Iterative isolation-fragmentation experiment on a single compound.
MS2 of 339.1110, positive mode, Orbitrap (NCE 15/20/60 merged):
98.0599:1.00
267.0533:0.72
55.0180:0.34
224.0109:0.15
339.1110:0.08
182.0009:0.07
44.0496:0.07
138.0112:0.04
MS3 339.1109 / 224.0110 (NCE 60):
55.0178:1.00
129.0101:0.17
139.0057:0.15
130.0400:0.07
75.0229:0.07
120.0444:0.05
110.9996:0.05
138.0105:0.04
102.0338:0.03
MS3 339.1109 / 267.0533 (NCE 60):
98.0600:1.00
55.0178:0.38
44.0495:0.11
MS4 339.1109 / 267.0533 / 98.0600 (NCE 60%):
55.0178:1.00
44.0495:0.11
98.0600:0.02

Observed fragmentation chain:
C16H20ClN2O4+, minus C6H13NO gives C10H7ClNO3+
C16H20ClN2O4+, minus C4H8O gives C12H12ClN2O3+, minus C7H4ClNO2 gives C5H8NO+
{"adduct": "[M+H]+", "formula": "C16H19ClN2O4", "smiles": "CC1(C)COCCN1C(=O)CCn1c(=O)oc2cc(Cl)ccc21", "name": "6-chloro-3-[3-(3,3-dimethylmorpholin-4-yl)-3-oxopropyl]-2,3-dihydro-1,3-benzoxazol-2-one"}
